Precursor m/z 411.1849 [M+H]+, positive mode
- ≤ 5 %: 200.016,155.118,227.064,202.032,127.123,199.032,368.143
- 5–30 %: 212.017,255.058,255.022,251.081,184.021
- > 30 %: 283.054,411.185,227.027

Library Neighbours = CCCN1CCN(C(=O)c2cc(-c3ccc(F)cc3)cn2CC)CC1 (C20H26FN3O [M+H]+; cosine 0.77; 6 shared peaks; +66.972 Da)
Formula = C22H26N4O2S
Precursor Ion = C22H27N4O2S+
Fragments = 283.054 C15H11N2O2S+, 227.027 C12H7N2OS+, 212.017 C12H6NOS+
Smiles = CCCN1CCN(C(=O)c2ccc3c(c2)Sc2ncccc2C(=O)N3CC)CC1
Instrument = Orbitrap ID-X
Collision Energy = NCE 20/30/60 merged
